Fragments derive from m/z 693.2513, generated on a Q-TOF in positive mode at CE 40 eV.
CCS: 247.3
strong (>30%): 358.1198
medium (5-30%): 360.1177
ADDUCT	[2M+Na]+
NEUTRAL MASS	335.1304
FORMULA	C16H21N3O3S
FRAGMENTS	358.1198 C16H21N3NaO3S+
